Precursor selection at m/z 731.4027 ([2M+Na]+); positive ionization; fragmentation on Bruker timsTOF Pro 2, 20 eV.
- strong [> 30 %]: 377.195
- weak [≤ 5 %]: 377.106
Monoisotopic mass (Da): 354.2056
Top-ranked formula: C20H26N4O2
Precursor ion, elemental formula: C40H52N8NaO4+
Major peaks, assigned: 377.195 C20H26N4NaO2+
